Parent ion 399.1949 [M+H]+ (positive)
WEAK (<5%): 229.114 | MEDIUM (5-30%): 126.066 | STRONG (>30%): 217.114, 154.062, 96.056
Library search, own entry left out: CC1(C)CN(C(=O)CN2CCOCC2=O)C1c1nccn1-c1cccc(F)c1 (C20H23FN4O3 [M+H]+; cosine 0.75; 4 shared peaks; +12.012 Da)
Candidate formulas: C18H28FN4O3P (-1.7 ppm), C20H23FN6O2 (+2.4 ppm), C20H32ClN2O2P (-3.4 ppm), C13H28FN6O5P (+8.4 ppm), C14H27F5N2O5 (+9.1 ppm); 91 CHNOPSFCl formulas within 10 ppm
Best-fit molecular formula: C20H23FN6O2
Which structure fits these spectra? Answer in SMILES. Cn1cnnc1COCC(=O)N1CC(C)(C)C1c1nccn1-c1cccc(F)c1
Which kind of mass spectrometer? Bruker timsTOF Pro 2
Collision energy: 40 eV
CCS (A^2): 187.3
